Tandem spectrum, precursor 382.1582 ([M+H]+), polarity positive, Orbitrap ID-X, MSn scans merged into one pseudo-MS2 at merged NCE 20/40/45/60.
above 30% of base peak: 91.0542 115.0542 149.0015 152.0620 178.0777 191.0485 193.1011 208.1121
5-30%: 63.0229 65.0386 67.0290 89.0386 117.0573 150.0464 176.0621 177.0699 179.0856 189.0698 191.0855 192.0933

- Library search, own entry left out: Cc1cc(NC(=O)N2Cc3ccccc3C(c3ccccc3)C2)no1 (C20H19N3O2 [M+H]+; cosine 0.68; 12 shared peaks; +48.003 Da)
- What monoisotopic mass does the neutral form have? 381.1511
- What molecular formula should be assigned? C21H23N3O2S
- Fragment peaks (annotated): 208.1121 C15H14N+; 178.0777 C14H10+; 115.0542 C9H7+
- Are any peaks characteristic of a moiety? 91.0542 = benzyl/tropylium
- SMILES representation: CC(C)n1cnc(S(=O)(=O)N2Cc3ccccc3C(c3ccccc3)C2)c1
